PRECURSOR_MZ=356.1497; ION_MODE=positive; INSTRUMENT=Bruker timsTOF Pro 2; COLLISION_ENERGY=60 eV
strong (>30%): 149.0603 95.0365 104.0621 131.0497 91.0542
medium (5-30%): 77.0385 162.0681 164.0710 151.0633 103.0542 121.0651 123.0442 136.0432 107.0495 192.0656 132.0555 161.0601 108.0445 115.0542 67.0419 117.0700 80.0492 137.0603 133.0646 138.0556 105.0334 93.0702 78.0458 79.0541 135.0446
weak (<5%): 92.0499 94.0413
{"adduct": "[M+H]+", "formula": "C20H21NO5", "smiles": "CC=Cc1ccc(OCC(=O)Nc2ccc3c(c2)OCCO3)c(OC)c1"}
